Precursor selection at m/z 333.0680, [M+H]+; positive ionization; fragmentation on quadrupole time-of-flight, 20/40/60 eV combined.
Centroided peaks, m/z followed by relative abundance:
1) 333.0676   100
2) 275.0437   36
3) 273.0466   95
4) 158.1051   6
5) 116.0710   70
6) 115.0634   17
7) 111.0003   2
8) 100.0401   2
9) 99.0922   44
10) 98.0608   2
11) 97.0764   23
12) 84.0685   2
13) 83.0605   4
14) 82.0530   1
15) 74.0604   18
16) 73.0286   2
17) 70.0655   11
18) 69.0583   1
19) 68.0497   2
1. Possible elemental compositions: C13H17ClN2O4S (+2.9 ppm), C11H14ClFN6OS (-4.6 ppm), C10H21ClN2O4S2 (-7.2 ppm); 103 CHNOPSFCl formulas within 10 ppm
2. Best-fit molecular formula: C13H17ClN2O4S
3. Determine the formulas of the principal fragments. 273.0466 C11H14ClN2O2S+, 116.0710 C5H10NO2+, 99.0922 C5H11N2+, 97.0764 C5H9N2+, 74.0604 C3H8NO+
4. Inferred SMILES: C1CN(CCC(=O)O)CCN1S(=O)(=O)c1ccccc1Cl
